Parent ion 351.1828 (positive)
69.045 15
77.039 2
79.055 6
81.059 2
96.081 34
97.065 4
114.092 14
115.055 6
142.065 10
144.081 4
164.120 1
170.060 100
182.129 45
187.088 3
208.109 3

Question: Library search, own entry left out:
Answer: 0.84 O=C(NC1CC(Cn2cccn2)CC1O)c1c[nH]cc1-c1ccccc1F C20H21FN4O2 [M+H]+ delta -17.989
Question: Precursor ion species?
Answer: [M+H]+
Question: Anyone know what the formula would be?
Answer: C20H22N4O2
Question: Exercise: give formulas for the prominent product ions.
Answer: 182.129 C9H16N3O+, 170.060 C11H8NO+, 142.065 C10H8N+, 114.092 C6H12NO+, 97.065 C6H9O+, 96.081 C6H10N+, 79.055 C6H7+, 69.045 C3H5N2+
Question: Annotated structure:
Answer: c1ccccc1-c1cc[nH]c1C(=O)NC1CC(Cn2ccnc2)CC1O
Question: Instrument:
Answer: Bruker timsTOF Pro 2
Question: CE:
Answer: 40 eV
Question: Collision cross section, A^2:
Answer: 190.0
